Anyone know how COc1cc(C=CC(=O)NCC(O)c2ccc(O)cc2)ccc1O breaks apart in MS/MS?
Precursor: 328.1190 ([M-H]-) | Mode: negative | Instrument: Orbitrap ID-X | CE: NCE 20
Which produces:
intense, >30%: [310.1068 [C18H16NO4-]]
moderate, 5-30%: [295.0833 [C17H13NO4-] 328.1170 [C18H18NO5-]]
faint, <5%: [161.0245 [C9H5O3-] 149.0609 [C9H9O2-] 234.0765 [C12H12NO4-]]
